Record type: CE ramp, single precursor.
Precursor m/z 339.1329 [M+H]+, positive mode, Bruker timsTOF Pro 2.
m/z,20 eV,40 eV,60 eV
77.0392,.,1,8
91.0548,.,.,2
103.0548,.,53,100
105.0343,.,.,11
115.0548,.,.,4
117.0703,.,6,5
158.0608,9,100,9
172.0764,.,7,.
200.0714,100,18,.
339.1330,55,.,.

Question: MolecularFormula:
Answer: C17H17F3N2O2
Question: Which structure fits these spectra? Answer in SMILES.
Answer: C=CCN(CC(F)(F)F)C(=O)CCc1ncc(-c2ccccc2)o1
